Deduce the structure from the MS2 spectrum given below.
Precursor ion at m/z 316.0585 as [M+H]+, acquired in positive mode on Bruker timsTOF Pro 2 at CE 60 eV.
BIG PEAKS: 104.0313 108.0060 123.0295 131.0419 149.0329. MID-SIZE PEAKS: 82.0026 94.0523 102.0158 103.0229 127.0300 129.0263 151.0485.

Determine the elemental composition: C9H12F3N3O4S. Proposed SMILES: FC(F)(F)c1cnn(C)c1S(=O)(=O)N(C)C(C)C(=O)O. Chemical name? 2-[N-methyl-1-methyl-4-(trifluoromethyl)-1H-pyrazole-5-sulfonamido]propanoic acid.
